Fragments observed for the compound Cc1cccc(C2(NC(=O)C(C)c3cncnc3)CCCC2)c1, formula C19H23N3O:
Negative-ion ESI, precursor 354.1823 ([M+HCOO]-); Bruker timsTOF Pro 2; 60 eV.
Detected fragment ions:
107.062:999[C6H7N2-] 105.046:737[C6H5N2-] 78.036:85[C5H4N-] 103.029:56[C6H3N2-]
